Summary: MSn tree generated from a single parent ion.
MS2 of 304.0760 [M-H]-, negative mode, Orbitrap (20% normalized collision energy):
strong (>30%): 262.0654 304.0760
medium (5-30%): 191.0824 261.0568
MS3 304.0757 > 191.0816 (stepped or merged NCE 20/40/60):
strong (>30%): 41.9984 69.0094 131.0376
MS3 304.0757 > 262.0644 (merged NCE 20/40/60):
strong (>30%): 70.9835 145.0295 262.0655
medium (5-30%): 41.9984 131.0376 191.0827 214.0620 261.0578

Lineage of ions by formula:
C14H14N3O3S- -(C2H2O)-> C12H12N3O2S-
{"formula": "C14H15N3O3S", "smiles": "O=C(CSc1ccc(-c2ccco2)nn1)N1CCOCC1"}
